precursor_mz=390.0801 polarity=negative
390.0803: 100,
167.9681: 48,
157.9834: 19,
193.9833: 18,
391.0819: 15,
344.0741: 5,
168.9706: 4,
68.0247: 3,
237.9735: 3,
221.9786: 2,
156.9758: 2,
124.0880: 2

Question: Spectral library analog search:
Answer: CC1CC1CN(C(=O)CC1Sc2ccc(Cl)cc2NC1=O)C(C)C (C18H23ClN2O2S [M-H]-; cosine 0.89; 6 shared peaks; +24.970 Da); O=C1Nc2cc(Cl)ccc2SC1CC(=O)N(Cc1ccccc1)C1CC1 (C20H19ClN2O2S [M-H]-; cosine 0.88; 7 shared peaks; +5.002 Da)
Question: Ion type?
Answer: [M-H]-
Question: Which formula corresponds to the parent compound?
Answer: C17H18ClN5O2S
Question: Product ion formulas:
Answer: 344.0741 C16H15ClN5S-; 193.9833 C9H5ClNS-; 167.9681 C7H3ClNS-; 157.9834 C6H5ClNS-; 68.0247 C2H2N3-
Question: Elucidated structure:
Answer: O=C1Nc2cc(Cl)ccc2SC1CC(=O)N1CCC(n2cncn2)CC1
Question: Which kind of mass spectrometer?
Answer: Bruker timsTOF Pro 2
Question: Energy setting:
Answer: stepped 20/40/60 eV
Question: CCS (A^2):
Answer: 184.7
